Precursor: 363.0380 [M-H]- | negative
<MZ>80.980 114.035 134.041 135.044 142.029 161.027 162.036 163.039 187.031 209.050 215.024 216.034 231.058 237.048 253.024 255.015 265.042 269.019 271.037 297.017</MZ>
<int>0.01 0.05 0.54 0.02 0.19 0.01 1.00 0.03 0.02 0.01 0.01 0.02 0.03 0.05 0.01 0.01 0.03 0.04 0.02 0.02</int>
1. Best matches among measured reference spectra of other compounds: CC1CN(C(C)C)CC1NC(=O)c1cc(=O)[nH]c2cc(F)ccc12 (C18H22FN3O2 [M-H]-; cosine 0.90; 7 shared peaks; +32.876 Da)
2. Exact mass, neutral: 364.0449
3. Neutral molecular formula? C17H14ClFN2O2S
4. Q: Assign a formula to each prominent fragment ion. 269.019 C14H6FN2OS-, 231.058 C12H8FN2O2-, 162.036 C9H5FNO-, 142.029 C9H4NO-, 134.041 C8H5FN-, 114.035 C8H4N-
5. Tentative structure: CCN(Cc1ccc(Cl)s1)C(=O)c1cc(=O)[nH]c2cc(F)ccc12
6. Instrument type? Bruker timsTOF Pro 2
7. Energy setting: 60 eV
8. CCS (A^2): 183.4
